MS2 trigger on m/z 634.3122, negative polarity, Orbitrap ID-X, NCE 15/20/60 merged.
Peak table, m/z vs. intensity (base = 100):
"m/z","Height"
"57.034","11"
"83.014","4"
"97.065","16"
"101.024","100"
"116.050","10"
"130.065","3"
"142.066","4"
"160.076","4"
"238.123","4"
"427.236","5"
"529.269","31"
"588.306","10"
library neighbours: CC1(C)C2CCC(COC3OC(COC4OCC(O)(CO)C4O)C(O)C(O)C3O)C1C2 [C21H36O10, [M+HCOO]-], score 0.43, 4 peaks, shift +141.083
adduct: [M+HCOO]-
candidate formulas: C23H53ClN7O2PS2 (+2.0 ppm), C34H43N3O6 (-2.0 ppm), C30H44F5N3OS (+2.5 ppm), C19H44F5N9O4S (-2.9 ppm); 148 CHNOPSFCl formulas within 5 ppm
formula: C34H43N3O6
class: Organoheterocyclic compounds > Indoles and derivatives > Indoles
groups: amide; lactam; ketone; alcohol; benzene ring; indole
smiles: OC1C(C)=C(C)C2C(Cc3c[nH]c4ccccc34)NC(=O)C23C(=O)CC(NC(C)=O)C(O)C(O)C(C)=CC(C)CC=CC13
